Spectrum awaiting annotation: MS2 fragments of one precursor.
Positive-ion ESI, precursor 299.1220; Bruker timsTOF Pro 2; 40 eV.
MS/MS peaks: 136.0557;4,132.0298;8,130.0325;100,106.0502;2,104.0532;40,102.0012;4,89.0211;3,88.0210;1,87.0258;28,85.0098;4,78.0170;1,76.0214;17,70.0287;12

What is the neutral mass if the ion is [M+H]+? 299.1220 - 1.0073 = 298.1147 Da.
Formula: C14H19FN2O2S, -1.4 ppm, RDBE 6 (one of 38 candidates at 10 ppm).
Fragment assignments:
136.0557 C8H7FN+, loss of C6H13NO2S
130.0325 C5H8NOS+, loss of C9H12FNO
104.0532 C4H10NS+, loss of C10H10FNO2
102.0012 C3H4NOS+, loss of C11H16FNO
87.0258 C4H7S+, loss of C10H13FN2O2
85.0098 C4H5S+, loss of C10H15FN2O2
76.0214 C2H6NS+, loss of C12H14FNO2
70.0287 C3H4NO+, loss of C11H16FNOS
Assign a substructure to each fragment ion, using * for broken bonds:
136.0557 *NCC(*)c1ccc(F)cc1
130.0325 *C(=O)N1CCSCC1
104.0532 *N1CCSCC1
87.0258 *CCSCC*
Compound: N-[2-(4-fluorophenyl)-2-methoxyethyl]thiomorpholine-4-carboxamide. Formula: C14H19FN2O2S. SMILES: COC(CNC(=O)N1CCSCC1)c1ccc(F)cc1.
